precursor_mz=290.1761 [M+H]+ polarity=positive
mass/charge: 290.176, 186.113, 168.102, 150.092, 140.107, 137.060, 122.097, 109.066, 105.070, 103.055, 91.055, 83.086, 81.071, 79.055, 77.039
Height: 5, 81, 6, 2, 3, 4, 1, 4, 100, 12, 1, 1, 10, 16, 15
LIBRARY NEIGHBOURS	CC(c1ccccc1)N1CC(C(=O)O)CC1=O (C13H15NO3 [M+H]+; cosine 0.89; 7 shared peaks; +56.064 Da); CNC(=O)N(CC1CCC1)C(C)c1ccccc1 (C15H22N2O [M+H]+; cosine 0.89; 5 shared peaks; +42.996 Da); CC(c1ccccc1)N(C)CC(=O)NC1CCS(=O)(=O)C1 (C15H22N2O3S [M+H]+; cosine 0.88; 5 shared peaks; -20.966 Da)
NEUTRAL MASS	289.1678
FORMULA	C17H23NO3
FRAGMENTS	186.113 C9H16NO3+; 105.070 C8H9+; 79.055 C6H7+
NAME	(1r,4r)-4-[methyl(1-phenylethyl)carbamoyl]cyclohexane-1-carboxylic acid
SMILES	CC(c1ccccc1)N(C)C(=O)C1CCC(C(=O)O)CC1
INSTRUMENT	Bruker timsTOF Pro 2
COLLISION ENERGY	20/40/60 eV combined
